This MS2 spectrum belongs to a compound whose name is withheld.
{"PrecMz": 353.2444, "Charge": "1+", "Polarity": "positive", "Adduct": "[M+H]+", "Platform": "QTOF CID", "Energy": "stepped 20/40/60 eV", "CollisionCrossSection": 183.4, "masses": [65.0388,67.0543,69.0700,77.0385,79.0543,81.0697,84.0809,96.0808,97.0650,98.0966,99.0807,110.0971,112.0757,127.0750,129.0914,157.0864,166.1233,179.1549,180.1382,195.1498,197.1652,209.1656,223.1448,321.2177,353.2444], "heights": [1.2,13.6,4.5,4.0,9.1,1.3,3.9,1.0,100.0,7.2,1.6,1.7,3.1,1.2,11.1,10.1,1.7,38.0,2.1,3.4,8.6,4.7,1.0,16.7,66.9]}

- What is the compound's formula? C19H32N2O4
- Proposed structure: COCC1(C(=O)N2CCC(CN3CCCCC3=O)CC2)CCOCC1
